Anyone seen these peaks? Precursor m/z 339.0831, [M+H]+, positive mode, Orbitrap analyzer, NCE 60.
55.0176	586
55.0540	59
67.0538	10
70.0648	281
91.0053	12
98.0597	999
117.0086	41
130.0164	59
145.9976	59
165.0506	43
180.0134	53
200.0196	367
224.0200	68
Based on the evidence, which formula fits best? C12H14ClF3N4O2. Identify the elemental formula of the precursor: C12H15ClF3N4O2+. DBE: 6. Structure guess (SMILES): C1CCC(=O)NC1CC(=O)Nc1nn(CC(F)(F)F)cc1Cl.
